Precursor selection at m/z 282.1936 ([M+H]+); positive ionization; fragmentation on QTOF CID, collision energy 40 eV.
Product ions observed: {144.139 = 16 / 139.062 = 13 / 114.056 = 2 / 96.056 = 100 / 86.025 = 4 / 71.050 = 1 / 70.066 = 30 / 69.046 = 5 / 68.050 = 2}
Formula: C13H23N5O2
Smiles: CC(C)COC1CCN(C(=O)NCc2ncn(C)n2)C1
